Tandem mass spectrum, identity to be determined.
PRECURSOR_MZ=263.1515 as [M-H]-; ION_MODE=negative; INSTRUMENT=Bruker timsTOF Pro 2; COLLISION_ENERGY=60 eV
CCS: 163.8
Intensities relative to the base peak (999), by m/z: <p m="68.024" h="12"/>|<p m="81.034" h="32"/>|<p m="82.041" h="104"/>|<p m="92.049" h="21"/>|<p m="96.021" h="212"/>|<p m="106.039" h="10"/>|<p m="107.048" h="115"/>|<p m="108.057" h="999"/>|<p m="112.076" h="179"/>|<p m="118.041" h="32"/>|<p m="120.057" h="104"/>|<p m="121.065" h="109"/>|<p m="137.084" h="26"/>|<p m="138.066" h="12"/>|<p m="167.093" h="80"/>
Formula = C13H20N4O2
Name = rac-N-{[(2R,3R)-2-(1H-1,2,4-triazol-5-yl)oxolan-3-yl]methyl}cyclopentanecarboxamide
Smiles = O=C(NCC1CCOC1c1ncn[nH]1)C1CCCC1
